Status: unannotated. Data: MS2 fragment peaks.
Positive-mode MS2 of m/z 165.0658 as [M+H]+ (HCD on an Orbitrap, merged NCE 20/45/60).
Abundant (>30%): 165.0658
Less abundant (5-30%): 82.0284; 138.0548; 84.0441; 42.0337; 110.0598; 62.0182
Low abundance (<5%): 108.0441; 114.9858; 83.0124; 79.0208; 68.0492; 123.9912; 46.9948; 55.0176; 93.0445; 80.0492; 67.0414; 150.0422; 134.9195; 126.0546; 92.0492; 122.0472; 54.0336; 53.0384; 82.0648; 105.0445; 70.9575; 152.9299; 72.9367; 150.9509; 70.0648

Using [M+H]+, the arithmetic 165.0658 - 1.0073 gives 164.0585 Da for M.
Unambiguously C8H8N2O2: the only formula within 5 ppm (-0.3 ppm, RDBE 6).
Can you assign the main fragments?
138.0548 C7H8NO2+, loss of hydrogen cyanide (CHN)
110.0598 C6H8NO+, loss of C2HNO
108.0441 C6H6NO+, loss of C2H3NO
Substructures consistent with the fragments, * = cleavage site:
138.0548 *c1c(OC)ccn(C)c1=O
110.0598 *c1ccn(C)c(=O)c1*
108.0441 *c1ccn(C)c(=O)c1*
Compound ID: Ricinine; molecular formula C8H8N2O2; SMILES COc1ccn(C)c(=O)c1C#N
Origin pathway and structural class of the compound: Alkaloids / Nicotinic acid alkaloids / Pyridine alkaloids
